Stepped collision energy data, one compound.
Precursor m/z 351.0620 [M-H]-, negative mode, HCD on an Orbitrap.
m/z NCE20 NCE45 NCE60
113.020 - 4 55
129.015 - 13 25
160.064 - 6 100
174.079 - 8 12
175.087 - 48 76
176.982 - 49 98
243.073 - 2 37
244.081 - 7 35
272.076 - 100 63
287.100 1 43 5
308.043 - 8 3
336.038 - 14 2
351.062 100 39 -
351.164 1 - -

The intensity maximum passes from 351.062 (C16H13F2N2O3S-) at low energy to 160.064 (C9H8N2O-) at high energy.
fragments: 336.038 C15H10F2N2O3S-; 175.087 C10H11N2O-; 174.079 C10H10N2O-; 160.064 C9H8N2O-; 113.020 C6H3F2-
formula: C16H14F2N2O3S
name: 3,5-difluoro-N-(1-methyl-2-oxo-1,2,3,4-tetrahydroquinolin-6-yl)benzene-1-sulfonamide
smiles: CN1C(=O)CCc2cc(NS(=O)(=O)c3cc(F)cc(F)c3)ccc21
